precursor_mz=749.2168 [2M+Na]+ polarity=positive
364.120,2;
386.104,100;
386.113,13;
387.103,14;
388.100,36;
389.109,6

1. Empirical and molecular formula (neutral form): C18H19ClFN3O2
2. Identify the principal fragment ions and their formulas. 386.104 C18H19ClFN3NaO2+
3. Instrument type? Bruker timsTOF Pro 2
4. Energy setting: 20/40/60 eV combined
5. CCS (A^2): 267.2
